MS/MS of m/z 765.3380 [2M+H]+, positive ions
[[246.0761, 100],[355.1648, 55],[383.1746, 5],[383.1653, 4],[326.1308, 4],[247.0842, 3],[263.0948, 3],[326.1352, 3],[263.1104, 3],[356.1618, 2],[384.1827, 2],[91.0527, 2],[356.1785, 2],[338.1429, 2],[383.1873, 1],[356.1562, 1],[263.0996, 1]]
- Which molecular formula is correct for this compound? C20H22N4O4
- Formula, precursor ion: C40H45N8O8+
- Which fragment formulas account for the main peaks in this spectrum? 355.1648 C20H23N2O4+; 246.0761 C13H12NO4+
- Structure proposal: C1(C)(C)CC(=O)N(c2ccc(C(=O)NCCC3(CCC#C)N=N3)c(O)c2)C1=O
- Which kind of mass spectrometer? Bruker timsTOF Pro 2
- CE: 40 eV
- Collision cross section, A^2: 266.8
